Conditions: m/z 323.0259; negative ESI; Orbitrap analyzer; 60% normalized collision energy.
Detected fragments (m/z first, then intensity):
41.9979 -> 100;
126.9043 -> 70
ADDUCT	[M-H]-
FORMULA	C14H13ClN2O3S
FRAGMENTS	41.9979 CNO-
CLASS	1-benzothiophenes
SMILES	COc1ccc2c(Cl)c(C(=O)NNC(=O)C3CC3)sc2c1
